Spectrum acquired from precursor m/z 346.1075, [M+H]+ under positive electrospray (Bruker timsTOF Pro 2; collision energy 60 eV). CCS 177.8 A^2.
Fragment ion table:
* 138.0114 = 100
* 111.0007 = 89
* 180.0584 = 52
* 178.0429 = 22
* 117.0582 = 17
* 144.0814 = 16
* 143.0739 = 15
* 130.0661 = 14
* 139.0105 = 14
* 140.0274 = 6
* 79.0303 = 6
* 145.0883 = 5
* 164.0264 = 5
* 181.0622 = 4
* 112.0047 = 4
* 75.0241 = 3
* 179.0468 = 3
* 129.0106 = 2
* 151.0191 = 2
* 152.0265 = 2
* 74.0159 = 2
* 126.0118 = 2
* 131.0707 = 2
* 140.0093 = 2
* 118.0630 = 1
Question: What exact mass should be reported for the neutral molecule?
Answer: 345.0993
Question: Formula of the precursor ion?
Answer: C16H17ClN5O2+
Question: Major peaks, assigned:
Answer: 180.0584 C10H11ClN+, 178.0429 C10H9ClN+, 138.0114 C7H5ClN+, 117.0582 C8H7N+, 111.0007 C6H4Cl+
Question: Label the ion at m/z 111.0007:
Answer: C6H4Cl+
Question: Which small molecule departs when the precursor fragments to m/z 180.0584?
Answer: C6H6N4O2
Question: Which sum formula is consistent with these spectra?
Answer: C16H16ClN5O2
Question: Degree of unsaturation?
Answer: 11
Question: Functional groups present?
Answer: amide, aniline nitrogen, benzene ring, pyrrolidine, aryl chloride
Question: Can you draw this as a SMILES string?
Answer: NC(=O)c1nccnc1C(=O)NC1CCN(c2ccc(Cl)cc2)C1
